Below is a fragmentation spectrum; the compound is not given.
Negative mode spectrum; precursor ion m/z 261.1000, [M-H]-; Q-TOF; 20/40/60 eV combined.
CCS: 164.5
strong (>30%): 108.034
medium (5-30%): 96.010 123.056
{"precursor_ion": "C12H13N4O3-", "formula": "C12H14N4O3", "smiles": "c1cc(OC)ncc1NC(=O)NCc1cc(C)no1"}
